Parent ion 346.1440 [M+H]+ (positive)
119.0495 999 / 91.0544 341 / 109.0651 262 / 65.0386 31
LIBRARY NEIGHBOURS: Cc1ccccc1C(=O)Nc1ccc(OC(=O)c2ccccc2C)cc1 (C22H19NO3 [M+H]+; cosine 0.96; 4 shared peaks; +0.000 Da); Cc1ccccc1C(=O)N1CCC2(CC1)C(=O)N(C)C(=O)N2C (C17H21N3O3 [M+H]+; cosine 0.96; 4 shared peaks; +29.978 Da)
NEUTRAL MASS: 345.1365
CANDIDATE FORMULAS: C22H19NO3 (+0.7 ppm), C15H19N7OS (-1.3 ppm), C12H25F2N3O2S2 (+3.2 ppm); 32 CHNOPSFCl formulas within 5 ppm
FORMULA: C22H19NO3
SMILES: Cc1cccc(C(=O)Nc2cccc(OC(=O)c3cccc(C)c3)c2)c1
INSTRUMENT: Orbitrap ID-X
COLLISION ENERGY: 60% (normalized)
